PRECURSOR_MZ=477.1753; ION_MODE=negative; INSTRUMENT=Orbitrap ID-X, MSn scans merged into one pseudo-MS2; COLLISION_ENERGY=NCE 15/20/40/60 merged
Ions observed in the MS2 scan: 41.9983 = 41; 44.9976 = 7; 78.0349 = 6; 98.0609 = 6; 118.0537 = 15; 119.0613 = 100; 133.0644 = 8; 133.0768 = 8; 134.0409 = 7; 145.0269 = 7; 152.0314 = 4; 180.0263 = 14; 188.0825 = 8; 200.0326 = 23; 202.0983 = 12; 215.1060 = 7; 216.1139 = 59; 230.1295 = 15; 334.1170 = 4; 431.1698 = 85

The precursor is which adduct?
[M+HCOO]-
Neutral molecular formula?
C22H23F3N4O2
What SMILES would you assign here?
Cc1cc(-c2nnc(C3CCC3)o2)c(C)n1CC(=O)NCc1ccccc1C(F)(F)F
